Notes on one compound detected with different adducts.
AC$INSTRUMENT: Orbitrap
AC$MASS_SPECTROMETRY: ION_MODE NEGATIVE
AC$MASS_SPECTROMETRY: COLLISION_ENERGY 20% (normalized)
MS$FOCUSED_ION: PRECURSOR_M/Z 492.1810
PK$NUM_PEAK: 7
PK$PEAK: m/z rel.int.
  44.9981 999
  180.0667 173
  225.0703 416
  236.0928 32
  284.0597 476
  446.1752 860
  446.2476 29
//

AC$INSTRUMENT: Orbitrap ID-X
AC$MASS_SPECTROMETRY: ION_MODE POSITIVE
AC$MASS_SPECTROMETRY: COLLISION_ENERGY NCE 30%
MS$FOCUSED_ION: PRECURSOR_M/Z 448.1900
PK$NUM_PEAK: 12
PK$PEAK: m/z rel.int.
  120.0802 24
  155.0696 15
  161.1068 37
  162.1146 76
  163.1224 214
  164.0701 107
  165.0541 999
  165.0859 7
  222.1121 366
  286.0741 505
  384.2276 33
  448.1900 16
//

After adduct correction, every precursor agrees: 447.1828 from 492.1810 as [M+HCOO]-, 447.1827 from 448.1900 as [M+H]+.
Q: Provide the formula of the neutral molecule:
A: C22H29N3O5S
Q: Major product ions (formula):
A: from the [M+H]+ precursor, 286.0741 C12H16NO5S+, 222.1121 C12H16NO3+, 165.0541 C9H9O3+, 164.0701 C9H10NO2+, 163.1224 C10H15N2+
Q: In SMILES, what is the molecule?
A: COc1cc(OC)cc(C(=O)NCCCS(=O)(=O)N2CCN(c3ccccc3)CC2)c1
